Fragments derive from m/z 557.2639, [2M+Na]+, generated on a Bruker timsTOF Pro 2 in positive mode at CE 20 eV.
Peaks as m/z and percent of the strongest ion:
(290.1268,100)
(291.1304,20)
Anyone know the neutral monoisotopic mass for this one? 267.1372. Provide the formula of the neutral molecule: C16H17N3O.
